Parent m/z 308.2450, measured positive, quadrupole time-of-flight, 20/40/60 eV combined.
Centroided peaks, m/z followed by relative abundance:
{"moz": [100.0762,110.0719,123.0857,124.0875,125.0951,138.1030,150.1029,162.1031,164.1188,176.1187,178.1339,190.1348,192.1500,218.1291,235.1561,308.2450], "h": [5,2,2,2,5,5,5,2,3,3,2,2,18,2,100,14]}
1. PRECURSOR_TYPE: [M+H]+
2. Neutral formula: C16H29N5O
3. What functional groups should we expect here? urea, piperidine
4. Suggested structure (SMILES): CC(C)c1nc(CC2CCN(C(=O)N(C)C(C)C)CC2)n[nH]1
5. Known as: N-methyl-N-(propan-2-yl)-4-{[5-(propan-2-yl)-1H-1,2,4-triazol-3-yl]methyl}piperidine-1-carboxamide
